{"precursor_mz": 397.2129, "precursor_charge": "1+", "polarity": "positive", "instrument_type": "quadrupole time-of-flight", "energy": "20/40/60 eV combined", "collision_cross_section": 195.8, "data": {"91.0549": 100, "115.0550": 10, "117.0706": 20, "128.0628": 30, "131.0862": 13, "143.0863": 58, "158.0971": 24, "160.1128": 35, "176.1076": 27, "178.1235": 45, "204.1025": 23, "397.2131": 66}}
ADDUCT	[M+H]+
FORMULA	C23H28N2O4
FRAGMENTS	204.1025 C12H14NO2+, 178.1235 C11H16NO+, 176.1076 C11H14NO+, 160.1128 C11H14N+, 158.0971 C11H12N+, 143.0863 C11H11+, 128.0628 C10H8+, 91.0549 C7H7+
SMILES	O=C(O)CCC(Cc1ccccc1)NC(=O)N1CCC(CO)(c2ccccc2)C1
